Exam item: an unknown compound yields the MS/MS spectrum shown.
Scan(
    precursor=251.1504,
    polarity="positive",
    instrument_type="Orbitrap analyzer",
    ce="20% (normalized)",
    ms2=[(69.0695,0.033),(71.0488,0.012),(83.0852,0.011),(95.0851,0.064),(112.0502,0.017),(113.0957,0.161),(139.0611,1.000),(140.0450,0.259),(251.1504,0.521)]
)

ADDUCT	[M+H]+
FORMULA	C12H18N4O2
SMILES	CCC1(NC(=O)c2nccnc2N)CCOCC1
